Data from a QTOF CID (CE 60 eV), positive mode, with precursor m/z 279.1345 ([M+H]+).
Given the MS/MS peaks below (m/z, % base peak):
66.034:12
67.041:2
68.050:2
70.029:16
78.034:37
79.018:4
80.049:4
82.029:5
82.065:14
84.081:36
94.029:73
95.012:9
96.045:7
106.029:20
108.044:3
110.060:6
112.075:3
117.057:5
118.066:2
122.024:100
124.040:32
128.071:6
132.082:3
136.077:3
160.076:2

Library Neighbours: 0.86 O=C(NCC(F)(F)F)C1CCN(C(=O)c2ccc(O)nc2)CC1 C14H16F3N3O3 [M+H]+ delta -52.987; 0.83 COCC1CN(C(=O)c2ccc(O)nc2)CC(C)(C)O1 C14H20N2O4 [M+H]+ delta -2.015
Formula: C14H18N2O4
Fragments: 124.040 C6H6NO2+, 122.024 C6H4NO2+, 94.029 C5H4NO+, 84.081 C5H10N+, 78.034 C5H4N+
Diagnostic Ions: 84.081 = tetrahydropyridinium (piperidine type)
Groups: carboxylic acid; amide; pyridine; piperidine
Smiles: CCOc1ccc(C(=O)N2CCCC(C(=O)O)C2)cn1
